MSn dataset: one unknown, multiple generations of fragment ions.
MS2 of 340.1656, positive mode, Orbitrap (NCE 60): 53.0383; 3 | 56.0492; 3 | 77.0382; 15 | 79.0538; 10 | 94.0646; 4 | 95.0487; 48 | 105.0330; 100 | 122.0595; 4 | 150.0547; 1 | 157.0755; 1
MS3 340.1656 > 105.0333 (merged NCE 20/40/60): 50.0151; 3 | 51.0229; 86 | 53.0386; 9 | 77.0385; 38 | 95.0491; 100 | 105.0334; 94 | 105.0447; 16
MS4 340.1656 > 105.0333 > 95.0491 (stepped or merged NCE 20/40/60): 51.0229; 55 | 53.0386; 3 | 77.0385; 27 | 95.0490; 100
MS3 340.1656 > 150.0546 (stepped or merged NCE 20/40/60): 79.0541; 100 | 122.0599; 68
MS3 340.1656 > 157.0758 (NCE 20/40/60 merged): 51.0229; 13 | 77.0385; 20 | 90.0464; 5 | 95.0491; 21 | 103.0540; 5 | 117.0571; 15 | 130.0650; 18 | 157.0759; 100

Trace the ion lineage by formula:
C19H22N3O3+ -(C12H17N3O2)-> C7H5O+
C19H22N3O3+ -(C11H14N2O)-> C8H8NO2+
C19H22N3O3+ -(C9H13NO3)-> C10H9N2+
adduct: [M+H]+
formula: C19H21N3O3
smiles: CCc1cc(C(=O)N2CCN(C(=O)c3ccccc3)CC2)cc(=O)[nH]1
